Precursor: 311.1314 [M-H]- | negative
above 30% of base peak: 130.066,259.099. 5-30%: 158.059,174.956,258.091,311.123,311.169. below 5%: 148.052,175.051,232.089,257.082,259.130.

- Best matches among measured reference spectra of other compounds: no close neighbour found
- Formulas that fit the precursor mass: C17H17FN4O (+0.1 ppm), C9H21FN6O3S (+2.2 ppm), C14H18F2N4O2 (-3.5 ppm), C9H24N6O2S2 (-4.9 ppm), C13H26Cl2N2O2 (+4.9 ppm); 17 CHNOPSFCl formulas within 5 ppm
- Which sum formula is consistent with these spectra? C17H17FN4O
- Give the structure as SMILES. COC(C)(CNc1ncnc2ncccc12)c1ccccc1F
- Instrument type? Orbitrap ID-X
- CE: NCE 30
